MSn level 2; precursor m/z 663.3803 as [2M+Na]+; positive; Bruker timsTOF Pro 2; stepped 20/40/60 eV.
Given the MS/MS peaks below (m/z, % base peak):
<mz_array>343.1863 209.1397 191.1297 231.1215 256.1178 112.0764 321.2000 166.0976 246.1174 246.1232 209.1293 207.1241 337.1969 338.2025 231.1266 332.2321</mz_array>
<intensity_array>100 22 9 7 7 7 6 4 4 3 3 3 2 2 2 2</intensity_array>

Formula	C15H24N6O2
Smiles	CC(C)c1nc(CN2CCCC(O)(Cc3nncn3C)C2)no1
Name	3-[(4-methyl-4H-1,2,4-triazol-3-yl)methyl]-1-{[5-(propan-2-yl)-1,2,4-oxadiazol-3-yl]methyl}piperidin-3-ol
